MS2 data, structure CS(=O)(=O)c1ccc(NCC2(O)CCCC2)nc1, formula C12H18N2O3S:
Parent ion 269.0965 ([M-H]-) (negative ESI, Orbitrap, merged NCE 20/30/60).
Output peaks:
269.0957 (999, C12H17N2O3S-), 185.0382 (351, C7H9N2O2S-), 171.0227 (97, C6H7N2O2S-), 170.0149 (56, C6H6N2O2S-), 158.0274 (54, C6H8NO2S-), 156.0122 (25, C6H6NO2S-), 155.9992 (42, C5H4N2O2S-), 122.0480 (76), 108.0324 (22), 78.9854 (633, CH3O2S-), 63.9619 (361, O2S-)
